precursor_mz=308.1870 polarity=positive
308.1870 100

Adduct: [M+H]+. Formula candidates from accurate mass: C18H21N5 (+0.1 ppm), C14H26FNO5 (+0.7 ppm), C15H22FN5O (-3.6 ppm); 7 CHNOPSFCl formulas within 5 ppm. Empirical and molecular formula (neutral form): C18H21N5. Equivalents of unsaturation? 11. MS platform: Orbitrap ID-X. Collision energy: 20% (normalized).
